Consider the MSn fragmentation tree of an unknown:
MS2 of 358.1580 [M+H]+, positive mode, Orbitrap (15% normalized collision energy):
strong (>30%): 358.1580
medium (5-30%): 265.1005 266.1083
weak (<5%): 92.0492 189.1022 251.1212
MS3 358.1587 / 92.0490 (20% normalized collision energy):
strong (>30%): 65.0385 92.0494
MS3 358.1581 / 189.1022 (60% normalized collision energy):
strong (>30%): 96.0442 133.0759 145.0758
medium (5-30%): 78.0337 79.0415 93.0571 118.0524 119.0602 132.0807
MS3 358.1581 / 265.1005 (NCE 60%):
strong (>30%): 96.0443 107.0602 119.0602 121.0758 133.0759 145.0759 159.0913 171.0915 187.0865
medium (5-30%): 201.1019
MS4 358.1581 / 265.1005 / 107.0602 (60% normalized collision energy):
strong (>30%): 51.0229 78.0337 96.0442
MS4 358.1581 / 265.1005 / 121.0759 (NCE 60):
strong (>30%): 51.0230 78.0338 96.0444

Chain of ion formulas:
C19H24N3O2S+, minus C13H18N2O2S gives C6H6N+
C19H24N3O2S+, minus C8H11NOS gives C11H13N2O+
C19H24N3O2S+, minus C6H7N gives C13H17N2O2S+, minus C7H10O2S gives C6H7N2+
C19H24N3O2S+, minus C6H7N gives C13H17N2O2S+, minus C6H8O2S gives C7H9N2+
1. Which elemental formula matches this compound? C19H23N3O2S
2. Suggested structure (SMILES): O=S1(=Nc2ccccc2)CCC2(CC1)CN(c1ccccn1)CCO2
